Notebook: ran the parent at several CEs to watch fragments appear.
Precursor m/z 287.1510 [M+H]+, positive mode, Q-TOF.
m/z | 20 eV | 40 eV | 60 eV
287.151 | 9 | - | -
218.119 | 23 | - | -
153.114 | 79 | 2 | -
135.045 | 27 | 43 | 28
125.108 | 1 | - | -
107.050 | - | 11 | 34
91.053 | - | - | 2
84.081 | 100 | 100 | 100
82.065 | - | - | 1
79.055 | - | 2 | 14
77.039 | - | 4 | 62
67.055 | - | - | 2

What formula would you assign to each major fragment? 218.119 C13H16NO2+, 153.114 C7H13N4+, 135.045 C8H7O2+, 107.050 C7H7O+, 84.081 C5H10N+, 79.055 C6H7+, 77.039 C6H5+
Empirical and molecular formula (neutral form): C15H18N4O2
Proposed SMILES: c1cc(C)cc(C(=O)N2CCCC(n3ccnn3)C2)c1O
